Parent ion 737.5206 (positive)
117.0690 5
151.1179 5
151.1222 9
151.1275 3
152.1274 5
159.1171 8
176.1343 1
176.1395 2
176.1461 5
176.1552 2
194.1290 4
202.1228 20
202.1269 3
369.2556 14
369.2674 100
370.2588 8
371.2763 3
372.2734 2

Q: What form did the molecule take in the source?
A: [2M+H]+
Q: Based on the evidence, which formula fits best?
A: C22H32N4O
Q: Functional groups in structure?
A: urea; benzene ring; pyrazole
Q: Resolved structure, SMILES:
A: Cc1nn(C)c(C)c1CC(C)NC(=O)N1CCc2ccccc2C(C)(C)C1
Q: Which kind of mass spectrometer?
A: Bruker timsTOF Pro 2
Q: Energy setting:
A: 20/40/60 eV combined
